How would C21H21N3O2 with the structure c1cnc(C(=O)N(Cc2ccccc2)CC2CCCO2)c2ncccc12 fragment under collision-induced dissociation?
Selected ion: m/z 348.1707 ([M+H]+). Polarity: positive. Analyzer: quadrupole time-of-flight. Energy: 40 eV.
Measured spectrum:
91.055	100	C7H7+
129.045	21	C8H5N2+
131.061	3	C8H7N2+
157.040	5	C9H5N2O+
186.067	7	C10H8N3O+
238.097	2	C14H12N3O+
CCS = 182.1
